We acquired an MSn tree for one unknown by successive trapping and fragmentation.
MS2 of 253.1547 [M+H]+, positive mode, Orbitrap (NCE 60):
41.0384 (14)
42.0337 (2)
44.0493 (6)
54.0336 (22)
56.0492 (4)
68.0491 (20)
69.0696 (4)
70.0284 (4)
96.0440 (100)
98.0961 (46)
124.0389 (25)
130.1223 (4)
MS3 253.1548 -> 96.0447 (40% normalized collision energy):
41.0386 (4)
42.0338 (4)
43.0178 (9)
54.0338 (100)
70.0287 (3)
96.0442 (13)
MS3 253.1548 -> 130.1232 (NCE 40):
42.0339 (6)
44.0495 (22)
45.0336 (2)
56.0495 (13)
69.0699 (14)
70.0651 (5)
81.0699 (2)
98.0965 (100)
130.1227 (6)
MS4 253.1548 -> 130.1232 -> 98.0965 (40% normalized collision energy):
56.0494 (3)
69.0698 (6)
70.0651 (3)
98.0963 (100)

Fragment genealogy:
C13H21N2O3+ -(C8H15NO2)-> C5H6NO+
C13H21N2O3+ -(C6H5NO2)-> C7H16NO+ -(CH4O)-> C6H12N+
Elemental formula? C13H20N2O3. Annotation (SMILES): COCC1CCN(C(=O)CCc2ccon2)CC1.
